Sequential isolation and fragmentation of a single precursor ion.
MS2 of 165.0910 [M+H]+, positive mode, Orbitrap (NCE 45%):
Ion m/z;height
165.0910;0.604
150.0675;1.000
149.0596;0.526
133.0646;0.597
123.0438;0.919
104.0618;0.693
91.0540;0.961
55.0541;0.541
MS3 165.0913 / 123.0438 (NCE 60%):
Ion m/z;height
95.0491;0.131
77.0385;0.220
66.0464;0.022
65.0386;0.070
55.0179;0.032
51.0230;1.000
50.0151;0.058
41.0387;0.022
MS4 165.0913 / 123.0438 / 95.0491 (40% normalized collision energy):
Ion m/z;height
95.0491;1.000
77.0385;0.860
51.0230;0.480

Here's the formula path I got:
C10H13O2+, minus C3H6 gives C7H7O2+, minus CO gives C6H7O+
- What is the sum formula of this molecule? C10H12O2
- Classification: Hydrocarbon derivatives > Tropones > Tropolones
- Molecular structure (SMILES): CC(C)c1cccc(O)c(=O)c1
- Can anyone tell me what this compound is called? hinokitiol
